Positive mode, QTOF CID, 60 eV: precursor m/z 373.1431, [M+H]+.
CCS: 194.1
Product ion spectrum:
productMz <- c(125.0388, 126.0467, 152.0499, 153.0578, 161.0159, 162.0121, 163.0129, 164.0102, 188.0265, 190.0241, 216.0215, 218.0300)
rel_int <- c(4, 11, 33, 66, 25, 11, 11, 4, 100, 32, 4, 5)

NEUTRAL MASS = 372.1353
CANDIDATE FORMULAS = C19H21ClN4O2 (+1.4 ppm), C18H26Cl2N2O2 (-3.5 ppm), C20H24N2OS2 (+7.6 ppm); 106 CHNOPSFCl formulas within 10 ppm
FORMULA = C19H21ClN4O2
SMILES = CCNC(=O)N1CCN(C(=O)c2cncc(-c3ccc(Cl)cc3)c2)CC1
